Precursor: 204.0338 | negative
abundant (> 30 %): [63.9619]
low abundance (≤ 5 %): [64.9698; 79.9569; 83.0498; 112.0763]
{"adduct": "[M-H]-", "candidate_formulas": "C5H5F2N5O2 (-0.3 ppm), C7H11NO4S (+1.0 ppm), C10H8ClN3 (+2.0 ppm), C6H9FN3O2P (-2.8 ppm), C7H9ClFN3O (-3.6 ppm)", "formula": "C7H11NO4S", "groups": "carboxylic acid; sulfonamide; pyrrolidine", "smiles": "O=C(O)C12CCCN1S(=O)(=O)CC2", "instrument": "Orbitrap ID-X", "collision_energy": "NCE 60"}
